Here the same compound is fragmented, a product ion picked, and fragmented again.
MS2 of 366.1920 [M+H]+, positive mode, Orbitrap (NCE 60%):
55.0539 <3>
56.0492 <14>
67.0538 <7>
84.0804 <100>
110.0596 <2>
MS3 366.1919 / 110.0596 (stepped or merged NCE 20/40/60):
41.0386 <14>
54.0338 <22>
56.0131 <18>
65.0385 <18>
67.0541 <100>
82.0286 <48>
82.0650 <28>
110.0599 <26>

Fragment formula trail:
C20H24N5O2+, minus C14H16N4O gives C6H8NO+
Formula: C20H23N5O2. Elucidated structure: N(CCCc1ccccc1)C(=O)N1CCCC(Oc2nccnc2C#N)C1.
